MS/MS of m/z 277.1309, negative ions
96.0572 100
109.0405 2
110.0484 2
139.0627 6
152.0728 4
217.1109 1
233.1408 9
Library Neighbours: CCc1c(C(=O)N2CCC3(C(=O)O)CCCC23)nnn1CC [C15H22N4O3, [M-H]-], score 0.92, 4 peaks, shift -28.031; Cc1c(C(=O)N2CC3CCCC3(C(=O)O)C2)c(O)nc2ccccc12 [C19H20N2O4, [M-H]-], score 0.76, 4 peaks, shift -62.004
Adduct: [M-H]-
Formula: C13H18N4O3
Rdbe: 7
Smiles: Cc1c(C(=O)N2CCC3(C(=O)O)CCCC23)nnn1C
Instrument: Bruker timsTOF Pro 2
Collision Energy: 40 eV
Ccs: 166.3
